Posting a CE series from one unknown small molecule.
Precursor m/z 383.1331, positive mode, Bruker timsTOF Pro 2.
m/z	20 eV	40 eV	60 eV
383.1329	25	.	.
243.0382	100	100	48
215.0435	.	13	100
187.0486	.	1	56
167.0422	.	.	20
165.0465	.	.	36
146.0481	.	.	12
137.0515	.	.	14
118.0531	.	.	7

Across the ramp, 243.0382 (C10H6F3N2O2+) is the base peak at the low end and 215.0435 (C9H6F3N2O+) at the high end.
ADDUCT: [M+H]+
FRAGMENTS: 243.0382 C10H6F3N2O2+, 215.0435 C9H6F3N2O+, 187.0486 C8H6F3N2+
FORMULA: C17H17F3N4O3
SMILES: O=C(c1ccc2c(c1)[nH]c(=O)n2CC(F)(F)F)N1CCN2C(=O)CCC2C1
